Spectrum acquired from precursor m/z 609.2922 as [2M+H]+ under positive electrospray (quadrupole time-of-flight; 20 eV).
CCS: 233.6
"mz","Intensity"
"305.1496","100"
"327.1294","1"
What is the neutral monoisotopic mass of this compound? 304.1423
What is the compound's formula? C16H20N2O4
Assign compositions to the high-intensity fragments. 305.1496 C16H21N2O4+
